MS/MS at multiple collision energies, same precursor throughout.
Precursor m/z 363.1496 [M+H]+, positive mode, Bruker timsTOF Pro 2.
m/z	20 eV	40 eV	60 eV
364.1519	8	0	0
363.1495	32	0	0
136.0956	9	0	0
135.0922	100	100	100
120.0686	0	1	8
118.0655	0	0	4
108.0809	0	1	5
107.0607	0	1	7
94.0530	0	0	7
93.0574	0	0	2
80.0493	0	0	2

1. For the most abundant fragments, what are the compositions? 135.0922 C8H11N2+
2. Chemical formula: C17H22N4O3S
3. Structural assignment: CNC(=O)c1ccc(S(=O)(=O)N(C)Cc2cn3c(n2)CCCC3)cc1
